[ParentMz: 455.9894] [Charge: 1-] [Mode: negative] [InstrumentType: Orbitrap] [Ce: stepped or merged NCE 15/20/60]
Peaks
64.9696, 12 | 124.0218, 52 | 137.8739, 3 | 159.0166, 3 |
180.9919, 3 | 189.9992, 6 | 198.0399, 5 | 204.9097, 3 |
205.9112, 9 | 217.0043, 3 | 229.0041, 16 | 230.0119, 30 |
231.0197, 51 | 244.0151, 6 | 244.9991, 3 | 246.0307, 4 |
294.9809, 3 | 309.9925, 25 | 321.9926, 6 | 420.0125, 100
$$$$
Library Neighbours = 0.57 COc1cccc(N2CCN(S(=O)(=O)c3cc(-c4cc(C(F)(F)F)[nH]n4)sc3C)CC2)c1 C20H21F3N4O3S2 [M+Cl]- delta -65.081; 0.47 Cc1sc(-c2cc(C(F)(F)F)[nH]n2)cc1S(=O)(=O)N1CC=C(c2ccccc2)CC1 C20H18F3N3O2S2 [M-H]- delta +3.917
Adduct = [M+Cl]-
Formula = C15H14F3N3O2S3
Fragments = 420.0125 C15H13F3N3O2S3-; 64.9696 HO2S-
Neutral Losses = ClH (hydrogen chloride) to 420.0125
Smiles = Cc1sc(-c2cc(C(F)(F)F)[nH]n2)cc1S(=O)(=O)NCCc1cccs1
Name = 2-METHYL-N-[2-(THIOPHEN-2-YL)ETHYL]-5-[5-(TRIFLUOROMETHYL)-1H-PYRAZOL-3-YL]THIOPHENE-3-SULFONAMIDE
